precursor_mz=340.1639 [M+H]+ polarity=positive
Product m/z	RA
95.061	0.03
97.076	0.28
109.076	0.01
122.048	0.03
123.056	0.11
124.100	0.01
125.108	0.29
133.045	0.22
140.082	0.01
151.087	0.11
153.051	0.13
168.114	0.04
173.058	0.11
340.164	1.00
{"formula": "C17H20F3N3O", "precursor_ion": "C17H21F3N3O+", "name": "1-ethyl-3,5-dimethyl-N-{1-[4-(trifluoromethyl)phenyl]ethyl}-1H-pyrazole-4-carboxamide", "smiles": "CCn1nc(C)c(C(=O)NC(C)c2ccc(C(F)(F)F)cc2)c1C", "instrument": "Bruker timsTOF Pro 2", "collision_energy": "stepped 20/40/60 eV", "ccs": "185.9"}
